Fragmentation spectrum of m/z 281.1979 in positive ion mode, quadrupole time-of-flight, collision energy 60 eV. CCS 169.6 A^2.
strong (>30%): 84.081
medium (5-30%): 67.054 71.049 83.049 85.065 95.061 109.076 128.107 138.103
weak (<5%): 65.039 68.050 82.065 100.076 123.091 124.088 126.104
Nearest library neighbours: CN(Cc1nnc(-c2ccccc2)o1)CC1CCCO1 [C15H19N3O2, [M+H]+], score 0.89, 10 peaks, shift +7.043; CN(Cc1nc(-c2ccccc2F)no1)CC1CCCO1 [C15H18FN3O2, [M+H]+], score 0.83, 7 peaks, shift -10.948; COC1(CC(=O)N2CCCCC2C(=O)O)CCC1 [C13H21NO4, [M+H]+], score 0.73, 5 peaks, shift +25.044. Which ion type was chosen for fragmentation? [M+H]+. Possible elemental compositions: C11H25FN4O3 (-1.6 ppm), C14H24N4O2 (+2.5 ppm), C9H25ClN8 (+5.5 ppm), C13H28O6 (+7.3 ppm); 7 CHNOPSFCl formulas within 10 ppm. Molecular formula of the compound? C14H24N4O2. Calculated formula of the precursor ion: C14H25N4O2+. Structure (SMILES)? Cc1nn(C)c(C)c1NC(=O)CN(C)CC1CCCO1. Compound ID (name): 2-{methyl[(oxolan-2-yl)methyl]amino}-N-(1,3,5-trimethyl-1H-pyrazol-4-yl)acetamide.
